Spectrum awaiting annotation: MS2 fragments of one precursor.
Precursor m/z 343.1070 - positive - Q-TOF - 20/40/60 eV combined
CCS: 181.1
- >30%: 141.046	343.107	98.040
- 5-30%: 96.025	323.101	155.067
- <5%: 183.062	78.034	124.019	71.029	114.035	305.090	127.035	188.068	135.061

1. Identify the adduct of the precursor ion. [M+H]+
2. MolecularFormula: C16H14F4N2O2
3. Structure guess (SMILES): CC(CO)(NC(=O)c1cncc(F)c1)c1cccc(C(F)(F)F)c1
